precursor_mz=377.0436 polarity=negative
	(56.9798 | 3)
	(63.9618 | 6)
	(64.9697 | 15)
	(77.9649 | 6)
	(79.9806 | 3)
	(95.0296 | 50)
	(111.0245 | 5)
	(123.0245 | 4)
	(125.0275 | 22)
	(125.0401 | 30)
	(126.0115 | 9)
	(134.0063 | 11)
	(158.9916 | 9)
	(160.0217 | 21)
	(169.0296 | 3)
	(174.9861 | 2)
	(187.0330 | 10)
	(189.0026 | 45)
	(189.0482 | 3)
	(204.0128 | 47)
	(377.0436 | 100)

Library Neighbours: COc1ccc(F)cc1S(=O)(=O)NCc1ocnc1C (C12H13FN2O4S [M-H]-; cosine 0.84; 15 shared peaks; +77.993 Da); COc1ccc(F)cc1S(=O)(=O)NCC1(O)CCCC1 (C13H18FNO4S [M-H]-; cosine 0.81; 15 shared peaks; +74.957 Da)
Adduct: [M-H]-
Neutral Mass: 378.0508
Formula: C17H15FN2O3S2
Smiles: COc1ccc(F)cc1S(=O)(=O)NCc1cccnc1-c1ccsc1
Instrument: Orbitrap ID-X
Collision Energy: merged NCE 20/45/60
